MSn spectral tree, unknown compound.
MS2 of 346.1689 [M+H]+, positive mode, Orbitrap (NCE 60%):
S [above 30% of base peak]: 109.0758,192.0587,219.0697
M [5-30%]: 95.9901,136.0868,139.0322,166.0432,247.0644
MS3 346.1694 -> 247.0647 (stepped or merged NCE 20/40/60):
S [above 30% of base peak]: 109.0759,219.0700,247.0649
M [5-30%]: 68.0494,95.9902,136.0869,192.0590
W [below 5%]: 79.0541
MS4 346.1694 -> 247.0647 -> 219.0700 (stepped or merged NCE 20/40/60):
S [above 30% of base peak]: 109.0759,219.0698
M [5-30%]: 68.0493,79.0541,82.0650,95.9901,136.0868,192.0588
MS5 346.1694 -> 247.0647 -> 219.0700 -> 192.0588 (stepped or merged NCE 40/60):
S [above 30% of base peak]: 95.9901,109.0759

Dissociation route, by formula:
C17H24N5OS+ -(C6H13N)-> C11H11N4OS+ -(CO)-> C10H11N4S+ -(CHN)-> C9H10N3S+
FORMULA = C17H23N5OS
SMILES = Cc1cc(C)n(-c2cc(SCC(=O)NC3CCCCC3)ncn2)n1
